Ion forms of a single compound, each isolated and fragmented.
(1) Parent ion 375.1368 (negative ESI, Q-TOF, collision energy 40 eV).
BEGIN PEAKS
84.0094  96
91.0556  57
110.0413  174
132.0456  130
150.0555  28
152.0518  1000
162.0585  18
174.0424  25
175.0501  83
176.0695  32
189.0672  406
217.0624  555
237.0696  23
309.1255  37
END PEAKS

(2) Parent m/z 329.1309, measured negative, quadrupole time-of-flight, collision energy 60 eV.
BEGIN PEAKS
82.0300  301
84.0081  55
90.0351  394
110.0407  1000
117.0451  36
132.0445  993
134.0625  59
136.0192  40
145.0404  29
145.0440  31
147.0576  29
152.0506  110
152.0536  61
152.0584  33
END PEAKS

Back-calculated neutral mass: 330.1386 from 375.1368 as [M+HCOO]-, 330.1382 from 329.1309 as [M-H]-.
formula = C18H19FN2O3
fragments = from the [M-H]- precursor, 152.0536 C8H7FNO-, 132.0445 C8H6NO-, 110.0407 C6H5FN-, 90.0351 C6H4N-, 82.0300 C4H4NO-
smiles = C(C)(=O)Nc1ccc(F)c(C(=O)NCC(O)Cc2ccccc2)c1
